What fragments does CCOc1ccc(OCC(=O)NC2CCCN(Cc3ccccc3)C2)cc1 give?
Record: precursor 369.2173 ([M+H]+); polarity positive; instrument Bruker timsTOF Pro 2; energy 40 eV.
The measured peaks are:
<p m="82.0651" h="4"/>, <p m="83.0729" h="2"/>, <p m="84.0809" h="6"/>, <p m="91.0544" h="100"/>, <p m="172.1130" h="4"/>,
<p m="173.1206" h="25"/>, <p m="174.1283" h="34"/>
CCS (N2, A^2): 199.6
